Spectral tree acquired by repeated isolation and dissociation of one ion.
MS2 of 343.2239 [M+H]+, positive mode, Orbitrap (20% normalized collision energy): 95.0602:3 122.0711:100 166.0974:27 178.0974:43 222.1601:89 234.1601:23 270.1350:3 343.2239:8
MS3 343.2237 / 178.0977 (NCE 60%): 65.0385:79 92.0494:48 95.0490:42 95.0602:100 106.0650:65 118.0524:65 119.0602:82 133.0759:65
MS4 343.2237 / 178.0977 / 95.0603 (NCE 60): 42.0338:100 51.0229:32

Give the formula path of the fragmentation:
C18H27N6O+, minus C9H15N3 gives C9H12N3O+, minus C4H5NO gives C5H7N2+
State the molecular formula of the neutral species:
C18H26N6O
Inferred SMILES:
Cc1cnc(NCC2CC(=O)N(C(C)(C)C)C2c2cnn(C)c2)nc1
